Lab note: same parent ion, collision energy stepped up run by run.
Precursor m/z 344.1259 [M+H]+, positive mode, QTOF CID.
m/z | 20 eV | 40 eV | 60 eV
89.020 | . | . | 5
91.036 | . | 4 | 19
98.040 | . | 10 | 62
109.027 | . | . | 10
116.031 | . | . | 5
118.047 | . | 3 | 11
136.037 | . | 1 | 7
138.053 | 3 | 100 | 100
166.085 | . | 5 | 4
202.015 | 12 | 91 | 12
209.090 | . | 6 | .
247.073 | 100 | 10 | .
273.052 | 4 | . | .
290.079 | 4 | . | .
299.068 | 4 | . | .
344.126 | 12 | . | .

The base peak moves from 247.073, C7H14F3N2O2S+, at the lowest energy to 138.053, C5H7F3N+, at the highest.
What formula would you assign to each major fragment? 247.073 C7H14F3N2O2S+, 202.015 C5H7F3NO2S+, 138.053 C5H7F3N+, 118.047 C5H6F2N+, 109.027 C4H4F3+, 91.036 C4H5F2+. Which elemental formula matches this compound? C12H20F3N3O3S. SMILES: CN(C)S(=O)(=O)C1CN(C(=O)NC2CCC2)CC1C(F)(F)F. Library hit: (3S,4S)-N-cyclobutyl-3-(dimethylsulfamoyl)-4-(trifluoromethyl)pyrrolidine-1-carboxamide.
